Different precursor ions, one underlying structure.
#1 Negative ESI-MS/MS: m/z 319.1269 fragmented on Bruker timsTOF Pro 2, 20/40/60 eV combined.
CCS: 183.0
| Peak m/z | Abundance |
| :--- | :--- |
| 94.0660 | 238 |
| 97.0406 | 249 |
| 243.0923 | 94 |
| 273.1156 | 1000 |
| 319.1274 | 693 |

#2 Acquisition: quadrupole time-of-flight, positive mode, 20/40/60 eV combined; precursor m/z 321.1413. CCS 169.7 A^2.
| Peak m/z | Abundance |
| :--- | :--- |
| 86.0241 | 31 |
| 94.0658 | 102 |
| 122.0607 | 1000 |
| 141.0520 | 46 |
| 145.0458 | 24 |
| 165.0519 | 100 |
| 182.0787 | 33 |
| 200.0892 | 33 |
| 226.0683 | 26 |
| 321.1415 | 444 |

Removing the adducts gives 320.1342 from 319.1269 as [M-H]-; 320.1340 from 321.1413 as [M+H]+.
FORMULA: C17H18F2N2O2
FRAGMENTS: from the [M-H]- precursor, 273.1156 C16H16FNO2-, 94.0660 C6H8N-
SMILES: Cc1cc(C)c(C(=O)N2CC(O)CC2c2ccc(F)c(F)c2)[nH]1
